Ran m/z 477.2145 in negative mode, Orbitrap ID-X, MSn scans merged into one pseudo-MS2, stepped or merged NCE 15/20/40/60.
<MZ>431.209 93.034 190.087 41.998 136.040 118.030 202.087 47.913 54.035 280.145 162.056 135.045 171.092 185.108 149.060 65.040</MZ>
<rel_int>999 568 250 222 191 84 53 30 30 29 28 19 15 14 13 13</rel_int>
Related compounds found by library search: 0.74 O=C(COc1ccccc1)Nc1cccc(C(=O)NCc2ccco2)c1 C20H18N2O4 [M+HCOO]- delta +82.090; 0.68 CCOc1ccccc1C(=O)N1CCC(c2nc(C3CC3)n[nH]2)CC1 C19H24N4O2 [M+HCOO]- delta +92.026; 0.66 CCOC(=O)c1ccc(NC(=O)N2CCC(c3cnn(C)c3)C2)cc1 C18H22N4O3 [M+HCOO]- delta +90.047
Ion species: [M+HCOO]-
Monoisotopic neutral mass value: 432.2161
Formulas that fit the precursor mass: C25H28N4O3 (+0.4 ppm), C18H38Cl2N2O5 (+1.2 ppm), C15H26F2N10O3 (+1.3 ppm), C25H36O2S2 (+1.4 ppm); 64 CHNOPSFCl formulas within 5 ppm
Molecular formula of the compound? C25H28N4O3
Assigned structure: COc1ccccc1C(=O)NC1CCN(C(=O)c2cc(-c3ccc(C)cc3C)n[nH]2)CC1
